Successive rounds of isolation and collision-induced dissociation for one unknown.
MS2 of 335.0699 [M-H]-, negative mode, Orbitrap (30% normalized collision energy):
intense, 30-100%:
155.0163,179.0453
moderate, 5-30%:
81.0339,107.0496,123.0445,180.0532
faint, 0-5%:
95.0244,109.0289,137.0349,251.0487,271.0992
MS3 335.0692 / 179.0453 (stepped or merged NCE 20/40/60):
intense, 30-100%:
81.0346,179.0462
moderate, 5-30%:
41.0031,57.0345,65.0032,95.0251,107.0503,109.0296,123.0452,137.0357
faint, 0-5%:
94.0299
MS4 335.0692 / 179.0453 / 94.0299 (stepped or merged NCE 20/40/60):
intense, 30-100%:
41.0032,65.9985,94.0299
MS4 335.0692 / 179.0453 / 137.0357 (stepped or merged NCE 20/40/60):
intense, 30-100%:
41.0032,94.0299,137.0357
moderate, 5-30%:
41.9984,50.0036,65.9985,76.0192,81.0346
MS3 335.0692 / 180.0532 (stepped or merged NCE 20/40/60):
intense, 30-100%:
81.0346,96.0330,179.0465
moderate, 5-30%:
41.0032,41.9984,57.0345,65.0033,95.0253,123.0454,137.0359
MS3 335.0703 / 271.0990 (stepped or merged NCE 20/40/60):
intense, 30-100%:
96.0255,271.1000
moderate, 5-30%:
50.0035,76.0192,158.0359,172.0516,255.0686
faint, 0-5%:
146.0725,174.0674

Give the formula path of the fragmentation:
C15H15N2O5S-, minus C7H8O2S gives C8H7N2O3-, minus C3H3NO2 gives C5H4NO-
C15H15N2O5S-, minus C7H8O2S gives C8H7N2O3-, minus C2H2O gives C6H5N2O2-
C15H15N2O5S-, minus C7H7O2S gives C8H8N2O3-
Deduce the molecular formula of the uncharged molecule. C15H16N2O5S
Connectivity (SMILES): CC(=O)c1c(NNS(=O)(=O)c2ccc(C)cc2)oc(C)cc1=O
